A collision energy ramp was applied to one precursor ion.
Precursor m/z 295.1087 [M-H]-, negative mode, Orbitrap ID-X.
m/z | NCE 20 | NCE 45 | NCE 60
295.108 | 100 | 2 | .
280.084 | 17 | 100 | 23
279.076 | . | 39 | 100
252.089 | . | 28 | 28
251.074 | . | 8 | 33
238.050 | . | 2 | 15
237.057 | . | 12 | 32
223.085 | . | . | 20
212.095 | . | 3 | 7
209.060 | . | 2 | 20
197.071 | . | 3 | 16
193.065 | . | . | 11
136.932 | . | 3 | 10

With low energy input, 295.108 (C17H15N2O3-) is the prominent product ion; with high energy input, 279.076 (C16H11N2O3-) is.
What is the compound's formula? C17H16N2O3. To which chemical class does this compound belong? Pyrazoles. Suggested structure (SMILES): COc1ccc(-c2c(-c3ccc(O)cc3O)n[nH]c2C)cc1.
